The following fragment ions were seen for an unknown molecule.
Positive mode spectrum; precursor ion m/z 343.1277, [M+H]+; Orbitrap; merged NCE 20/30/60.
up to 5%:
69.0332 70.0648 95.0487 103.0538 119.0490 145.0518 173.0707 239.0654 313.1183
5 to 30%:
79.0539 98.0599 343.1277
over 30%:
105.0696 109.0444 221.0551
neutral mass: 342.1202
precursor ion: C19H20FN2OS+
fragments: 221.0551 C11H10FN2S+; 105.0696 C8H9+; 79.0539 C6H7+
formula: C19H19FN2OS
rdbe: 11
groups: alcohol, thioether, benzene ring, imidazole, aryl fluoride
smiles: Cc1ccc(Cn2c(CO)cnc2SCc2ccccc2F)cc1
